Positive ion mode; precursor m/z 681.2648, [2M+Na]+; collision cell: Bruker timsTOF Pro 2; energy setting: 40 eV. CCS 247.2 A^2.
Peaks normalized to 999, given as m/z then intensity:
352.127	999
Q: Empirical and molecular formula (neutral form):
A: C17H19N3O4
Q: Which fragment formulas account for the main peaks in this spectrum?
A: 352.127 C17H19N3NaO4+
